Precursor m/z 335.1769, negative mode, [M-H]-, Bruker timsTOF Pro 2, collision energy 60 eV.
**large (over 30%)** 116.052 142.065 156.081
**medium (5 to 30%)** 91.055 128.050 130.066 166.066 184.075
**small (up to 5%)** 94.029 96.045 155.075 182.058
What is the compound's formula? C21H24N2O2
Peak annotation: 184.075 C12H10NO-, 166.066 C12H8N-, 156.081 C11H10N-, 142.065 C10H8N-, 130.066 C9H8N-, 128.050 C9H6N-, 116.052 C8H6N-, 91.055 C7H7-
Unsaturation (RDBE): 11
Structure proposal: O=C(CCCc1c[nH]c2ccccc12)NCC(O)Cc1ccccc1
Proposed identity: N-(2-hydroxy-3-phenylpropyl)-4-(1H-indol-3-yl)butanamide
